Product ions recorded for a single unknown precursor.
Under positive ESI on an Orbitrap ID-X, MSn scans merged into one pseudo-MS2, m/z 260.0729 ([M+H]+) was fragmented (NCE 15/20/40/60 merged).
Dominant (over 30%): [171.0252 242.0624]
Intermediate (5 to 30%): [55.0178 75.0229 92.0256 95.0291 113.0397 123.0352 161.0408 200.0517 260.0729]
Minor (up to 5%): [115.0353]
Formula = C11H11F2NO4
Groups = carboxylic acid; amide; benzene ring
Smiles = O=C(O)CCNC(=O)c1cccc(OC(F)F)c1
